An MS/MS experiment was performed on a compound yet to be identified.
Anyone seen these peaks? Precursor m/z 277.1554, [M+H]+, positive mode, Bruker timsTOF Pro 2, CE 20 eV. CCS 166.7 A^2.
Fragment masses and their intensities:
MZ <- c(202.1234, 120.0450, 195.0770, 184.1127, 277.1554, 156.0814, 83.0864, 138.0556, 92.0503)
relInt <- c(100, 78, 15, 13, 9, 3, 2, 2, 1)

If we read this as [M+H]+, the neutral should be 277.1554 - 1.0073 = 276.1481 Da.
10 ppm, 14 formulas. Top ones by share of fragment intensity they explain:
C15H20N2O3 +2.6 ppm, 100%
C10H21ClN6O +5.7 ppm, 56%
C13H17FN6 -6.3 ppm, 9%
C9H21N6O2P +6.4 ppm, 63%
C8H17FN8O2 +8.2 ppm, 56%
Consensus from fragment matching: C15H20N2O3 (+2.6 ppm error, RDBE 7).
Main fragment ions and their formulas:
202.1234 C13H16NO+, loss of glycine (C2H5NO2)
195.0770 C9H11N2O3+, loss of C6H10
184.1127 C13H14N+, loss of C2H7NO3
120.0450 C7H6NO+, loss of C8H15NO2
ID: O=C(O)CNC(=O)c1ccccc1NC1CCCCC1  FORMULA: C15H20N2O3
